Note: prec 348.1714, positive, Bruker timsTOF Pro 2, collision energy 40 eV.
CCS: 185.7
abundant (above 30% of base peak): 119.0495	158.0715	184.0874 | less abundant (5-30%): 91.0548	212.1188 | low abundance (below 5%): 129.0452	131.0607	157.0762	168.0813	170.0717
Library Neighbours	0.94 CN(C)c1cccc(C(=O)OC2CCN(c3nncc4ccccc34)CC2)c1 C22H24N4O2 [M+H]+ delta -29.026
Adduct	[M+H]+
Neutral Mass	347.1634
Formula	C21H21N3O2
Groups	ester, benzene ring, piperidine
Smiles	Cc1ccccc1C(=O)OC1CCN(c2nncc3ccccc23)CC1
Name	1-(phthalazin-1-yl)piperidin-4-yl 2-methylbenzoate
